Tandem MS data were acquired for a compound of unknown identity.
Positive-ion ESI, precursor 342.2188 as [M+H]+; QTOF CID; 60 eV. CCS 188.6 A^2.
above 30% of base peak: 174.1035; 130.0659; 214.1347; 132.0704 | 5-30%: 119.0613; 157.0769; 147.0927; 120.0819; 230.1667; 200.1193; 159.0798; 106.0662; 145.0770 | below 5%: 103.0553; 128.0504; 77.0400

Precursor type [M+H]+; M(neutral) = 342.2188 - 1.0073 = 341.2115 Da.
Considering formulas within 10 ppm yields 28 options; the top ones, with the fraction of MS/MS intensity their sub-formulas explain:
C13H27N9S +1.5 ppm, 68%
C20H27N3O2 +3.5 ppm, 91%
C15H25F2N7 -7.1 ppm, 72%
C13H24FN9O +8.0 ppm, 80%
C20H27N3O2 explains the most fragment signal, so it is taken as the formula (+3.5 ppm, 9 rings plus double bonds).
Consistent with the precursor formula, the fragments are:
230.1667 C14H20N3+, loss of C6H8O2
214.1347 C13H16N3+, loss of C7H12O2
200.1193 C12H14N3+, loss of C8H14O2
174.1035 C10H12N3+, loss of C10H16O2
157.0769 C10H9N2+, loss of C10H19NO2
132.0704 C8H8N2+, loss of C12H20NO2
120.0819 C8H10N+, loss of C12H18N2O2
77.0400 C6H5+, loss of C14H23N3O2; phenyl
Conclusion: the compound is Cc1c(C(C)(C)C)nn(-c2ccccc2)c1NC(=O)C1CCOCC1, formula C20H27N3O2.
